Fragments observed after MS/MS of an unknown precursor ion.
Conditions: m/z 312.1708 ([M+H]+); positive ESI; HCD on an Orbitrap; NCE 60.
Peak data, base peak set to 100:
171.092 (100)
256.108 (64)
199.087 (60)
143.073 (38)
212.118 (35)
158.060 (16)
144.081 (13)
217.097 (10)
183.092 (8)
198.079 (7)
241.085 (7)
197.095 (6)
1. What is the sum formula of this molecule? C18H21N3O2
2. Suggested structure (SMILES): Cn1c(=O)c2c(-c3ccccc3)n(C(C)(C)C)cc2n(C)c1=O
